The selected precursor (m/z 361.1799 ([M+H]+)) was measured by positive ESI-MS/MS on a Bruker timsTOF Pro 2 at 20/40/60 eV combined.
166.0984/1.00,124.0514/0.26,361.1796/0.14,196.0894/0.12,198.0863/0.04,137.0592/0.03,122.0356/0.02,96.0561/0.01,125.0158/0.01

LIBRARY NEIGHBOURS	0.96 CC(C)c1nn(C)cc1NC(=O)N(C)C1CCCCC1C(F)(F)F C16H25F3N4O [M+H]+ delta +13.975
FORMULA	C19H25ClN4O
PRECURSOR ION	C19H26ClN4O+
FRAGMENTS	196.0894 C11H15ClN+, 124.0514 C5H6N3O+
SMILES	CCCc1cc(NC(=O)N2CCC(c3ccc(Cl)cc3)CC2)n(C)n1
NAME	4-(4-chlorophenyl)-N-(1-methyl-3-propyl-1H-pyrazol-5-yl)piperidine-1-carboxamide
